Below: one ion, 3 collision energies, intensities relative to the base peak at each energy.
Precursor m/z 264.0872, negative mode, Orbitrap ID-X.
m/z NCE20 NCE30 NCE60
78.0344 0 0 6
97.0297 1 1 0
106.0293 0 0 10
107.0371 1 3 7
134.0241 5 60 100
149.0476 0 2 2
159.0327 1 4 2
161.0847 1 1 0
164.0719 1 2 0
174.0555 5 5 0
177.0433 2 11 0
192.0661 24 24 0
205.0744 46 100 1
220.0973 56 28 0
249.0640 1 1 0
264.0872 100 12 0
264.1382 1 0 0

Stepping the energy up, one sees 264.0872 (C13H14NO5-) lose its lead to 134.0241 (C7H4NO2-).
1. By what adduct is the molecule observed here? [M-H]-
2. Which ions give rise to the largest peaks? 220.0973 C12H14NO3-; 205.0744 C11H11NO3-; 192.0661 C10H10NO3-; 177.0433 C9H7NO3-; 134.0241 C7H4NO2-; 106.0293 C6H4NO-
3. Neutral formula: C13H15NO5
4. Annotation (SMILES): COc1ccc(NC(=O)C2CCCO2)c(C(=O)O)c1
5. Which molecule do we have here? 5-methoxy-2-[(2S)-oxolane-2-amido]benzoic acid
